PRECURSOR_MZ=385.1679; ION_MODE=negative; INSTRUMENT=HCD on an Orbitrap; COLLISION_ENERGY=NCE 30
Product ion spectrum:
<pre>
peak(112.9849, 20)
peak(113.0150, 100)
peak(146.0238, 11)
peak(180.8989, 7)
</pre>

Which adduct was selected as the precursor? [M-H]-
Provide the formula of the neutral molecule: C20H23FN4O3
Top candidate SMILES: COc1cccc(NC(=O)N2CC3CCCC3(COc3ncc(F)cn3)C2)c1
